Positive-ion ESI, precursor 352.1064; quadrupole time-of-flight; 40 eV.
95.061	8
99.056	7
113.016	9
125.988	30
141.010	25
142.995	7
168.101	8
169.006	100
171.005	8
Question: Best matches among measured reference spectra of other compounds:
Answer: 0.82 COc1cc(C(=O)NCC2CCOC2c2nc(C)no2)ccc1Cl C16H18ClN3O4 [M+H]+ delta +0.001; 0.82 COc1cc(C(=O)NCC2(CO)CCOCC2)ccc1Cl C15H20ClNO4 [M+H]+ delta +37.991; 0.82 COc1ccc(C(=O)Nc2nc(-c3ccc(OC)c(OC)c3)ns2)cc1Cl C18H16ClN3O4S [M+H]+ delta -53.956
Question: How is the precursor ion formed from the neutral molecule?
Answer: [M+H]+
Question: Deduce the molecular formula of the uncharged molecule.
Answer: C16H18ClN3O4
Question: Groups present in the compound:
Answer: amide; methoxy; benzene ring; pyrazole; aryl chloride
Question: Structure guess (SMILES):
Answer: c1cc(Cl)c(OC)cc1C(=O)NC1COCC1Oc1cnn(C)c1
